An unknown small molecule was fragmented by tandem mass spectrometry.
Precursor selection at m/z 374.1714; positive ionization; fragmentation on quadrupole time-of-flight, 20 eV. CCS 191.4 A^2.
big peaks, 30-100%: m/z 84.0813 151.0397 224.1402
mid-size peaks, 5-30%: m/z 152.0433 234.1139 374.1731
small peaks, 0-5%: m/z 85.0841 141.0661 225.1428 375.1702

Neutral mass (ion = [M+H]+): 374.1714 - 1.0073 = 373.1641 Da.
Taking C19H23N3O5 from the 76 candidates at 10 ppm (+0.9 ppm error, RDBE 10).
The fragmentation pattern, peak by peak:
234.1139 C13H16NO3+, loss of C6H8N2O2
224.1402 C11H18N3O2+, loss of C8H6O3
151.0397 C8H7O3+, loss of C11H17N3O2
84.0813 C5H10N+, loss of C14H14N2O5; tetrahydropyridinium (piperidine type)
Fragment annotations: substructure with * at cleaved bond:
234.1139 *C1CCCCN1C(=O)c1ccc(OC)cc1O
224.1402 *N1CCCCC1c1nnc(C2CCCO2)o1
151.0397 *C(=O)c1ccc(OC)cc1O
84.0813 *C1CCCCN1*
Result: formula C19H23N3O5, SMILES COc1ccc(C(=O)N2CCCCC2c2nnc(C3CCCO3)o2)c(O)c1
